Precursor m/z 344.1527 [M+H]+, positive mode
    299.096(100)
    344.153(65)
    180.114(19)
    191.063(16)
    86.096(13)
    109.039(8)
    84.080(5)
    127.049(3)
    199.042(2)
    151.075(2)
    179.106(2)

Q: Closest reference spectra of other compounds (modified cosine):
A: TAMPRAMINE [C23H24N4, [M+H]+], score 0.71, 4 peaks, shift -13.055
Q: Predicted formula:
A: C17H21N5OS
Q: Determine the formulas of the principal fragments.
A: 299.096 C15H15N4OS+, 191.063 C10H11N2S+, 180.114 C9H14N3O+, 109.039 C5H5N2O+, 86.096 C5H12N+
Q: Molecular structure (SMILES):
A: CN(C)CCCN(C(=O)c1ccn(C)n1)c1nc2ccccc2s1
Q: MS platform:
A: Orbitrap ID-X
Q: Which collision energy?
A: NCE 20%
